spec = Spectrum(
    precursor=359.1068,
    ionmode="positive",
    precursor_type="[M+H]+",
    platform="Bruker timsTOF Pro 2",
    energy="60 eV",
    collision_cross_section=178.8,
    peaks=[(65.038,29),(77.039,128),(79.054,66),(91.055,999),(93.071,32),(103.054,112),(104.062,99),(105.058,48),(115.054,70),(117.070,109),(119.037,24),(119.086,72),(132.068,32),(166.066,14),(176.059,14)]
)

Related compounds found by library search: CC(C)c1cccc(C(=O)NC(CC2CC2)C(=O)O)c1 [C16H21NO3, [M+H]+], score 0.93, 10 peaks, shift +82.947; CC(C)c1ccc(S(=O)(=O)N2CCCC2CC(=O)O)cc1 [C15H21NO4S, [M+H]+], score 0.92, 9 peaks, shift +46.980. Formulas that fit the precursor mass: C16H12F2N6O2 (+1.5 ppm), C18H18N2O4S (+2.2 ppm), C10H20ClF5N4S (-6.2 ppm); 118 CHNOPSFCl formulas within 10 ppm. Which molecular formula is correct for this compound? C18H18N2O4S. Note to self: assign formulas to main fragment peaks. 119.086 C9H11+, 117.070 C9H9+, 105.058 C7H7N+, 104.062 C8H8+, 103.054 C8H7+, 91.055 C7H7+, 79.054 C6H7+, 77.039 C6H5+. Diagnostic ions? 91.055 = benzyl/tropylium; 77.039 = phenyl. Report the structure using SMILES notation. CC(C)c1cccc(S(=O)(=O)Nc2cccc3c2C(=O)N(C)C3=O)c1. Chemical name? N-(2-methyl-1,3-dioxo-2,3-dihydro-1H-isoindol-4-yl)-3-(propan-2-yl)benzene-1-sulfonamide.
